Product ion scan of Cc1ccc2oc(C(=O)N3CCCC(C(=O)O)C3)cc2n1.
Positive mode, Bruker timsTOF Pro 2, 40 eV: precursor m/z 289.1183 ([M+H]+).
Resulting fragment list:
- productMz 134.061 | i 1.000 | label C8H8NO+
- productMz 162.056 | i 0.526 | label C9H8NO2+
- productMz 289.119 | i 0.421 | label C15H17N2O4+
- productMz 160.040 | i 0.343 | label C9H6NO2+
- productMz 106.066 | i 0.117 | label C7H8N+
- productMz 104.050 | i 0.093 | label C7H6N+
- productMz 84.082 | i 0.046 | label C5H10N+
- productMz 128.071 | i 0.044 | label C6H10NO2+
CCS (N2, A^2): 168.2
